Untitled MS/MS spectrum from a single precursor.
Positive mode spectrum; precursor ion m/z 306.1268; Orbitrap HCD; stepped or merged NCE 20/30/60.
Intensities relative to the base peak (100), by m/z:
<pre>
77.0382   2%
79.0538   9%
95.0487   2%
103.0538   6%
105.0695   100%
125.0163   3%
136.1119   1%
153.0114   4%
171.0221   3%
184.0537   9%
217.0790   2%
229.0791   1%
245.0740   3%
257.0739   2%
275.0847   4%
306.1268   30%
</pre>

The [M+H]+ assignment implies a neutral mass of 306.1268 - 1.0073 = 305.1195 Da.
5 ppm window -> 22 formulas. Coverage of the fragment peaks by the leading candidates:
C14H21ClFNO3 +0.4 ppm, 95%
C15H19N3O2S -0.9 ppm, 100%
C13H21FNO4P +1.0 ppm, 98%
C8H16FN9OS +4.2 ppm, 94%
C12H20FN3O3S -4.6 ppm, 94%
Fragment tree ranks C15H19N3O2S first (-0.9 ppm, RDBE 8).
Main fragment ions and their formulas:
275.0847 C14H15N2O2S+, loss of methylamine (CH5N)
245.0740 C13H13N2OS+, loss of C2H7NO
184.0537 C7H10N3OS+, loss of C8H10O
153.0114 C6H5N2OS+, loss of C9H15NO
105.0695 C8H9+, loss of C7H11N3O2S
103.0538 C8H7+, loss of C7H13N3O2S
79.0538 C6H7+, loss of C9H13N3O2S
Cleaved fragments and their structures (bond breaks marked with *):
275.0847 *C(=O)Cn1c(CO)cnc1SCc1ccccc1C
245.0740 *Cn1c(CO)cnc1SCc1ccccc1C
153.0114 *CSc1ncc(CO)n1C*
105.0695 *Cc1ccccc1C
The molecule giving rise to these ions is CNC(=O)Cn1c(CO)cnc1SCc1ccccc1C (C15H19N3O2S).
